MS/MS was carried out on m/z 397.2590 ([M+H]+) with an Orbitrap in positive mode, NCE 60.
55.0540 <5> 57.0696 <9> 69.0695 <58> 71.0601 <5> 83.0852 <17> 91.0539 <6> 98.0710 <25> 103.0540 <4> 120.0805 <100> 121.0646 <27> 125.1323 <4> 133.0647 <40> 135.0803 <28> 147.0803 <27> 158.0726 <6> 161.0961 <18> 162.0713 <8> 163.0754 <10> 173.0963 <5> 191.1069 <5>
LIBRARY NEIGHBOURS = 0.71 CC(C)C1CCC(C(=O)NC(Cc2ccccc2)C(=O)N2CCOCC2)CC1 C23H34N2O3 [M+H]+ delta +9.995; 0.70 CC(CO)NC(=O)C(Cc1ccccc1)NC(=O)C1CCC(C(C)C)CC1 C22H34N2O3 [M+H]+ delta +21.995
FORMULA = C23H32N4O2
FRAGMENTS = 133.0647 C9H9O+; 120.0805 C8H10N+; 69.0695 C5H9+
